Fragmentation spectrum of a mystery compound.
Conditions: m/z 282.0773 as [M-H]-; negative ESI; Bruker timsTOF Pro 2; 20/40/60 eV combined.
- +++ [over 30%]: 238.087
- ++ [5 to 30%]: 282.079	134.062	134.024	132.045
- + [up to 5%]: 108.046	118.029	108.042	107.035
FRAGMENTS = 238.087 C15H12NO2-, 134.062 C8H8NO-, 134.024 C7H4NO2-, 132.045 C8H6NO-, 108.046 C6H6NO-
FORMULA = C16H13NO4
NAME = 3-(3,4-dihydro-2H-1,4-benzoxazine-4-carbonyl)benzoic acid
SMILES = O=C(O)c1cccc(C(=O)N2CCOc3ccccc32)c1
